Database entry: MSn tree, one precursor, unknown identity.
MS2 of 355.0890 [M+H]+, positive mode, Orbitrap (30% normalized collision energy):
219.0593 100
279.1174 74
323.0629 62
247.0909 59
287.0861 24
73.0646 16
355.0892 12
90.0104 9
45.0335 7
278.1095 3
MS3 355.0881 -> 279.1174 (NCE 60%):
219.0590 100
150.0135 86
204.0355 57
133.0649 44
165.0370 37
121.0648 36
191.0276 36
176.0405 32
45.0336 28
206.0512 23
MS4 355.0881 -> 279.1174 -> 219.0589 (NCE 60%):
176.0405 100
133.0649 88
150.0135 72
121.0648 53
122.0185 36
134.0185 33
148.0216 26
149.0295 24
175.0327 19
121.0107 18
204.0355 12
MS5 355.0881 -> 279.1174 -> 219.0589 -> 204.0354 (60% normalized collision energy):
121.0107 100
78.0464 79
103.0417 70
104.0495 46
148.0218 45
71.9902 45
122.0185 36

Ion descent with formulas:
C16H20ClN2O3S+ -(C2HClO)-> C14H19N2O2S+ -(C3H8O)-> C11H11N2OS+ -(CH3)-> C10H8N2OS+
Question: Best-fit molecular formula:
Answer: C16H19ClN2O3S
Question: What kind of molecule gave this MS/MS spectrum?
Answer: Anisoles
Question: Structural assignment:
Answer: COCCCN(C(=O)CCl)c1nc(-c2ccc(OC)cc2)cs1
